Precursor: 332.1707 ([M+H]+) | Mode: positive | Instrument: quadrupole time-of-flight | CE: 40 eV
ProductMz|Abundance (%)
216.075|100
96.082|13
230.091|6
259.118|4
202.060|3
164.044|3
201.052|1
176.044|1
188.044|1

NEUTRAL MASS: 331.1620
PRECURSOR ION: C14H21F3N5O+
FRAGMENTS: 259.118 C11H14F3N4+; 230.091 C10H11F3N3+; 216.075 C9H9F3N3+; 96.082 C6H10N+
FORMULA: C14H20F3N5O
RDBE: 6
SMILES: CN(C)C(=O)CN1CCC(Nc2ccc(C(F)(F)F)nn2)CC1
